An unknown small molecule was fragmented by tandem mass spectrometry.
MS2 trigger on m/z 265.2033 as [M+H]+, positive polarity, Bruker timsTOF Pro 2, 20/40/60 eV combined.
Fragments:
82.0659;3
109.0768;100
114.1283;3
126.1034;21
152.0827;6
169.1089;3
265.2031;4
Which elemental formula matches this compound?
C14H24N4O
Resolved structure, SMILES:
Cn1cc(CCNC(=O)NC2CCCCCC2)cn1
Name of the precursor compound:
1-cycloheptyl-3-[2-(1-methyl-1H-pyrazol-4-yl)ethyl]urea
